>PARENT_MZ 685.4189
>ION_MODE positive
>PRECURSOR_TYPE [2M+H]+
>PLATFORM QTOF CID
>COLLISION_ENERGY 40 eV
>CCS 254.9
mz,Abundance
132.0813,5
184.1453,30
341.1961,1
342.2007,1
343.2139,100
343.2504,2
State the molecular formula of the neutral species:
C19H26N4O2
Fragment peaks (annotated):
343.2139 C19H27N4O2+; 184.1453 C9H18N3O+; 132.0813 C9H10N+
Q: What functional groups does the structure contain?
amide, lactam, secondary amine, benzene ring, piperidine, piperazine
Structure, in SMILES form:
O=C(C1Cc2ccccc2CN1)N1CCCC(N2CCNCC2=O)C1
